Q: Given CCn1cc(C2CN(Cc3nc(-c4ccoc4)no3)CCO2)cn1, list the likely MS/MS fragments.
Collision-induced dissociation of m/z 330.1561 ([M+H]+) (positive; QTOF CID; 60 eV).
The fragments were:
{(80.0502,35.8) (81.0450,100.0) (95.0604,96.5) (109.0766,97.0) (120.0561,41.3) (123.0923,44.9) (134.0719,35.5) (148.0872,34.2)}
CCS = 173.6
